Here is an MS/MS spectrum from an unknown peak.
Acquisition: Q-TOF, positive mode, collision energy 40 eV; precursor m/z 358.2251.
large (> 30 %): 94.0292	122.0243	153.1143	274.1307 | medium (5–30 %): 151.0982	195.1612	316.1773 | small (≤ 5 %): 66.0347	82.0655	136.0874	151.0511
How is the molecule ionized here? [M+H]+. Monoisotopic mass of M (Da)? 357.2165. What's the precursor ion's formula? C19H28N5O2+. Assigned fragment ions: 274.1307 C13H16N5O2+; 153.1143 C7H13N4+; 122.0243 C6H4NO2+. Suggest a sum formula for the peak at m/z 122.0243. C6H4NO2+. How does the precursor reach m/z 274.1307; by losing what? C6H12. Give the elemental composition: C19H27N5O2. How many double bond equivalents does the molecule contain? 9. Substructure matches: amide; pyridine; piperidine. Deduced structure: CC(C)Oc1cccc(C(=O)N2CCC(c3nncn3C(C)C)CC2)n1.
